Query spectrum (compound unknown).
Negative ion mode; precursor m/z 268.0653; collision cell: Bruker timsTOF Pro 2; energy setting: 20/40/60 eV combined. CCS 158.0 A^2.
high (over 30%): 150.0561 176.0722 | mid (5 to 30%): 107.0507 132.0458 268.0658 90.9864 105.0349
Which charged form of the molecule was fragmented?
[M-H]-
For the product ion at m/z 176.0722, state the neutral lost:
C2H4O2S
Give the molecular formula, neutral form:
C12H15NO4S
Double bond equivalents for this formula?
6
Predicted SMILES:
Cc1ccc(O)c(C(=O)N2CCS(=O)(=O)CC2)c1
